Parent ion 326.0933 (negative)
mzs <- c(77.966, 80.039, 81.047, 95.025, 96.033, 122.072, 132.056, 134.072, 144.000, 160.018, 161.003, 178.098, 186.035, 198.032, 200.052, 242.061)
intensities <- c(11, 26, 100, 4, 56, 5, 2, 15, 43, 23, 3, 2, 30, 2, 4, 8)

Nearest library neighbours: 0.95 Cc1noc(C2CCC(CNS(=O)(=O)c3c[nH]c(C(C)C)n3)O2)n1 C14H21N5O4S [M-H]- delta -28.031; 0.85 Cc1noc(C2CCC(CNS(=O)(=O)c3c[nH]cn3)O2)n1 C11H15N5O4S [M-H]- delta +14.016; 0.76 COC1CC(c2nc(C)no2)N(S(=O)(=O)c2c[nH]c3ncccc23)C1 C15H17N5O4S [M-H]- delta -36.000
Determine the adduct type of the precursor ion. [M-H]-
Anyone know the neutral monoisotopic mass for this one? 327.1001
Formula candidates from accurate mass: C12H17N5O4S (+1.4 ppm), C13H10FN9O (+4.1 ppm), C18H18NO3P (-5.7 ppm), C13H18N3O5P (+6.6 ppm); 59 CHNOPSFCl formulas within 10 ppm
What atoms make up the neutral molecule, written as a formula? C12H17N5O4S
For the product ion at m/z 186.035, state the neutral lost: C6H8N2O2
Groups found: sulfonamide, imidazole
2D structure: Cc1noc(C2CCC(CNS(=O)(=O)c3cnc(C)[nH]3)O2)n1
Which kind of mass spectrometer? Bruker timsTOF Pro 2
Which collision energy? 40 eV
CCS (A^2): 170.1
